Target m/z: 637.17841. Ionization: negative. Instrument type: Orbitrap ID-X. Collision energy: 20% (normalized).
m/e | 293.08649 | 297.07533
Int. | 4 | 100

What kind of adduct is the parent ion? [M+HCOO]-. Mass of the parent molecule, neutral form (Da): 592.1792. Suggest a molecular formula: C28H32O14. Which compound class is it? Isoflavonoid O-glycosides. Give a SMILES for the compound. COc1ccc(-c2coc3c(OC)c(OC4OC(COC5OCC(O)(CO)C5O)C(O)C(O)C4O)ccc3c2=O)cc1. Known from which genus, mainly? Glycosmis.
